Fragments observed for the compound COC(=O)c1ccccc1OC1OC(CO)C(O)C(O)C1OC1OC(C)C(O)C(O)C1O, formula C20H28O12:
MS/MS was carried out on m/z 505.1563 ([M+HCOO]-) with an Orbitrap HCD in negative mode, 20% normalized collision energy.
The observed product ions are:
Big peaks at m/z 151.0402	459.1493.
Mid-size peaks at m/z 137.0245	161.0457	101.0244	299.0762	281.0656	205.0713	143.0351	427.1230	313.0917.
